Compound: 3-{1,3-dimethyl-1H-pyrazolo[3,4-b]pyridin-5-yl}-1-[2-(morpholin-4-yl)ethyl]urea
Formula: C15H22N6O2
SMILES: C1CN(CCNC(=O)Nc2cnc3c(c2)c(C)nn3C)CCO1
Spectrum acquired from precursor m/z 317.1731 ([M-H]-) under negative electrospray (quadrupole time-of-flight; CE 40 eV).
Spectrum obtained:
n,mass,abundance,ion
1,105.033,23,
2,120.057,24,
3,146.061,100,
4,161.083,77,C8H9N4-
CCS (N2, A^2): 186.8
